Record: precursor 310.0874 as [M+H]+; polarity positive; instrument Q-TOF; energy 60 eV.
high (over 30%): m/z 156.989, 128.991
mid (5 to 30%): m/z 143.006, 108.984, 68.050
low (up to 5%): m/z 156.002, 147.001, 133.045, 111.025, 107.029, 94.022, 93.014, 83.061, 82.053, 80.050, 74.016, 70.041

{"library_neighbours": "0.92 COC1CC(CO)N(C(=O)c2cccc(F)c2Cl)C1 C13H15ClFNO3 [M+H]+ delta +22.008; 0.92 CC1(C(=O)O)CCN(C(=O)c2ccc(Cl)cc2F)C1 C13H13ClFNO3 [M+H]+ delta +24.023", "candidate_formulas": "C11H12FN7OS (-2.2 ppm), C13H13ClFN5O (+2.8 ppm), C10H16F5NO2S (-6.7 ppm), C14H8FN7O (+8.7 ppm); 54 CHNOPSFCl formulas within 10 ppm", "formula": "C13H13ClFN5O", "groups": "amide, secondary amine, benzene ring, pyrrolidine, aryl fluoride, aryl chloride", "smiles": "O=C(NC1CNCC1n1ccnn1)c1ccc(F)cc1Cl"}
